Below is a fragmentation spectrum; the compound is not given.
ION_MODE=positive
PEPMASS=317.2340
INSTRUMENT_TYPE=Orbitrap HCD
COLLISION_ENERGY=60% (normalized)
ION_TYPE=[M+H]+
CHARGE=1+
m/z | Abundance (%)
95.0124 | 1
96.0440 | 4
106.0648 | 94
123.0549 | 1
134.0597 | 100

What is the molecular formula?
C18H28N4O
Predicted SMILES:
CCN1CCN(C2CCN(C(=O)CCc3ccccn3)C2)CC1
